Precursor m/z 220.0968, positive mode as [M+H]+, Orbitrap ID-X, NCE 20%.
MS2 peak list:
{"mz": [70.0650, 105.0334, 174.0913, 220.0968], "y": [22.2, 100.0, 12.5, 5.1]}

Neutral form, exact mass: 219.0895
Ion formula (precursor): C12H14NO3+
What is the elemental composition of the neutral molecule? C12H13NO3
Which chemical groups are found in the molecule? carboxylic acid, amide, benzene ring, pyrrolidine
Enter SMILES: O=C(O)C1CCCN1C(=O)c1ccccc1
